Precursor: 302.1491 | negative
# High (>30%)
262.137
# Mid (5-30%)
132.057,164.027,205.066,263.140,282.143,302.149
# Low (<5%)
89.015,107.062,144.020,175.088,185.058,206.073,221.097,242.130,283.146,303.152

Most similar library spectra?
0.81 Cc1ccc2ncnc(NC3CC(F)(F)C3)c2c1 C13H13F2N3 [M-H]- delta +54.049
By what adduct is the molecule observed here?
[M-H]-
What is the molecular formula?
C14H20F3N3O
Exercise: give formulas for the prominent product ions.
282.143 C14H18F2N3O-, 262.137 C14H17FN3O-, 221.097 C11H12FN3O-, 205.066 C10H8FN3O-, 132.057 C7H6N3-
Neutral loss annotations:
FH (hydrogen fluoride) to 282.143
SMILES:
CC(C)(C)CC(NC(=O)c1cc(C2CC2)[nH]n1)C(F)(F)F
What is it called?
5-cyclopropyl-N-(1,1,1-trifluoro-4,4-dimethylpentan-2-yl)-1H-pyrazole-3-carboxamide
Instrument:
Bruker timsTOF Pro 2
Collision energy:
20/40/60 eV combined
CCS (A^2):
173.4
